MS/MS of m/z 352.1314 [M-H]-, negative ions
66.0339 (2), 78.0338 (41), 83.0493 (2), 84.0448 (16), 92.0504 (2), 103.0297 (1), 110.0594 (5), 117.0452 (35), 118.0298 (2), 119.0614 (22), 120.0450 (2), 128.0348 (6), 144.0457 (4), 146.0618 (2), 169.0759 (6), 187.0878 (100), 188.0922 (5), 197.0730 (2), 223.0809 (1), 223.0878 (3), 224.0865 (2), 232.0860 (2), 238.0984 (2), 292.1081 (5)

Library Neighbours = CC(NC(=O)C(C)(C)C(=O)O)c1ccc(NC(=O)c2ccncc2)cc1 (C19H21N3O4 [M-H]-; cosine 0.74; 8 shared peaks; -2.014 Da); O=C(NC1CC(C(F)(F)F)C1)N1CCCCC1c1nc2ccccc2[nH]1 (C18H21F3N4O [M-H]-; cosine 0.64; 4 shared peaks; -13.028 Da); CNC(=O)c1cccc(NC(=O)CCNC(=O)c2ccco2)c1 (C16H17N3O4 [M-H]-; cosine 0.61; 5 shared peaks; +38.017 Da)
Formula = C19H19N3O4
Groups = carboxylic acid; amide; benzene ring; pyridine
Smiles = O=C(NC(C)c1ccc(NC(=O)c2ccncc2)cc1)C1(C(=O)O)CC1
Instrument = Bruker timsTOF Pro 2
Collision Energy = 60 eV
Ccs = 199.8
